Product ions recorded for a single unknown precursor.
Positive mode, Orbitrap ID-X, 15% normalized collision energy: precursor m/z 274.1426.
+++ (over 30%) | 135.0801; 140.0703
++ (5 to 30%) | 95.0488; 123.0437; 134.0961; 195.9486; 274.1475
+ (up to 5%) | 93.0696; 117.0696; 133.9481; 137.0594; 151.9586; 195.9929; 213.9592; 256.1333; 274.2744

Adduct [M+H]+ -> M = 274.1426 - 1.0073 = 273.1353 Da
8 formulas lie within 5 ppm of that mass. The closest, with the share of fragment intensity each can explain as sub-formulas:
C10H20N5O2P -0.5 ppm, 90%
C11H20ClN5O -1.2 ppm, 33%
C9H16FN7O2 +1.4 ppm, 90%
C16H19NO3 -4.3 ppm, 90%
C14H18F3NO +4.7 ppm, 34%
Tied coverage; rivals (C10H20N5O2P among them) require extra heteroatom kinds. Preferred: C16H19NO3, -4.3 ppm, RDBE 8.
Product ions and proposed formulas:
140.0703 C7H10NO2+, loss of C9H10O
135.0801 C9H11O+, loss of C7H9NO2
134.0961 C9H12N+, loss of C7H8O3
123.0437 C7H7O2+, loss of C9H13NO
95.0488 C6H7O+, loss of C10H13NO2
Explained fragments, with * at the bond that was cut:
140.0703 *NC(=O)Cc1ccc(C)o1
135.0801 *C(CO)c1ccccc1C
134.0961 *CC(N*)c1ccccc1C
123.0437 *C(=O)Cc1ccc(C)o1
All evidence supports C16H19NO3 with the connectivity C(C(=O)NC(CO)c1ccccc1C)c1ccc(C)o1.
